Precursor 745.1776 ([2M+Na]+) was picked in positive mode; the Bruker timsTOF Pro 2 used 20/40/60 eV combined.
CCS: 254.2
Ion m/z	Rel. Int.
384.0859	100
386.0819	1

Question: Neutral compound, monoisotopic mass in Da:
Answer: 361.0959
Question: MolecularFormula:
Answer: C16H18F3NO3S
Question: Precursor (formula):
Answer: C32H36F6N2NaO6S2+
